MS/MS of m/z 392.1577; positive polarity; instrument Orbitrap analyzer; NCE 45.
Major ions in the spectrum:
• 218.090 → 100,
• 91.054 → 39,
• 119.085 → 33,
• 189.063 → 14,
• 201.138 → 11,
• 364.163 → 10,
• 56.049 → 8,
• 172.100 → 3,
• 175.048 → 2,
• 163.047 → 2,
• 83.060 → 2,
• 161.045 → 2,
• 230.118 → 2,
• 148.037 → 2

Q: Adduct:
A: [M+H]+
Q: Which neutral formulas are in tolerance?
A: C18H31ClNO2PS (+0.7 ppm), C20H20F3N3O2 (-0.9 ppm), C10H27ClN7O5P (+1.1 ppm); 56 CHNOPSFCl formulas within 5 ppm
Q: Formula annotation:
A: C20H20F3N3O2
Q: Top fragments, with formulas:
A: 218.090 C9H11F3N3+, 201.138 C13H17N2+, 189.063 C8H8F3N2+, 119.085 C9H11+, 91.054 C7H7+
Q: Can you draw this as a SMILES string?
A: CCC(C(=O)N1CCN(c2ccnc(C(F)(F)F)c2)C(=O)C1)c1ccccc1
